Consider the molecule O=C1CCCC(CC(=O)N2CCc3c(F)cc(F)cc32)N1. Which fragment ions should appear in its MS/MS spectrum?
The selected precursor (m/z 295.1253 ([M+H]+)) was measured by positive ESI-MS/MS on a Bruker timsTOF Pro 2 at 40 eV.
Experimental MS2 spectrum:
| Ion m/z | int (%) | ion |
| :-: | :-: | :-: |
| 70.066 | 8.6 | C4H8N+ |
| 98.061 | 100.0 | C5H8NO+ |
| 156.063 | 18.3 | C8H8F2N+ |
| 198.074 | 2.7 | C10H10F2NO+ |
CCS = 170.6
